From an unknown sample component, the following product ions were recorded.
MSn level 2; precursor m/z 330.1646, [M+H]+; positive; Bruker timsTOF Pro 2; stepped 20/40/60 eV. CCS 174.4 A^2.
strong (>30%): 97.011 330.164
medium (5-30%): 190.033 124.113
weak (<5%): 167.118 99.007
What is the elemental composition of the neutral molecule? C18H23N3OS. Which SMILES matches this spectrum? CC1CN(C2CC2)CC1NC(=O)c1cccn1Cc1cccs1.
